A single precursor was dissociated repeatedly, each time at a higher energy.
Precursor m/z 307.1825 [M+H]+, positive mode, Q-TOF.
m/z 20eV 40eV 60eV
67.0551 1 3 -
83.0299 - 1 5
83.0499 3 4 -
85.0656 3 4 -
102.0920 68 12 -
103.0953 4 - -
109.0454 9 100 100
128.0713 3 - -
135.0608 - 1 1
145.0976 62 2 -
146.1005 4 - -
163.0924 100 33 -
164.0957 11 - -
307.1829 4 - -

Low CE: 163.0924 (C11H12F+) most intense. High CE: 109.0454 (C7H6F+) most intense.
1. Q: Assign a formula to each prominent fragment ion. 163.0924 C11H12F+, 145.0976 C6H13N2O2+, 109.0454 C7H6F+, 102.0920 C5H12NO+
2. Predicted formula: C17H23FN2O2
3. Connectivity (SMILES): C1(CNC(=O)NC2(c3ccc(F)cc3)CCCC2)CCOC1
